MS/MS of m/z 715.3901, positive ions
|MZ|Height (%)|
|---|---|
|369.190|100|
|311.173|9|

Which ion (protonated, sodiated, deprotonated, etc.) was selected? [2M+Na]+. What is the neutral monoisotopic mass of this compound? 346.2005. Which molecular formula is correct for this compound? C18H26N4O3. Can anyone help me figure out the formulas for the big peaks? 369.190 C18H26N4NaO3+. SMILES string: CCOC(=O)c1c[nH]n(C2CCN(C(=O)C3CC=CCC3)CC2)c1=N. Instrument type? Bruker timsTOF Pro 2. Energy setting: 40 eV. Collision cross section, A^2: 264.2.
